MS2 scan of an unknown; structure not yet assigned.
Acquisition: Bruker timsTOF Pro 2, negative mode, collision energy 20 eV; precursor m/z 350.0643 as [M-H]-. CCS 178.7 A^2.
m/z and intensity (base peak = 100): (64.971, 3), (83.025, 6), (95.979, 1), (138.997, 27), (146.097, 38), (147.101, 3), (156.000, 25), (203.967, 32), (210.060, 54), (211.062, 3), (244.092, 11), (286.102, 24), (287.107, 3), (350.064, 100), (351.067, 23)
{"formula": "C15H17N3O3S2", "name": "N-{5-[(5,6-dimethyl-2,3-dihydro-1H-indol-1-yl)sulfonyl]-1,3-thiazol-2-yl}acetamide", "smiles": "CC(=O)Nc1ncc(S(=O)(=O)N2CCc3cc(C)c(C)cc32)s1"}
